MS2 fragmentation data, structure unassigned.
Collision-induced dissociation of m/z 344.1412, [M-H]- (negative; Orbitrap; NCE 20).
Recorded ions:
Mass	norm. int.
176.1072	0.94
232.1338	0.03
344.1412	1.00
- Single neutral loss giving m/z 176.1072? C9H9ClO
- Formula: C20H24ClNO2
- Predicted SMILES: CC(C)(C)c1ccc(C(=O)NCCC(O)c2cccc(Cl)c2)cc1
